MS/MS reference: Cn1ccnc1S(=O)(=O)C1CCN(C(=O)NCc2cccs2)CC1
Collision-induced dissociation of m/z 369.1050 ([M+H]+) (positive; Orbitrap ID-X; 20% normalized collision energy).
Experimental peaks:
strong (>30%): 97.0102
medium (5-30%): 256.0748 83.0599
weak (<5%): 369.1047 285.1016
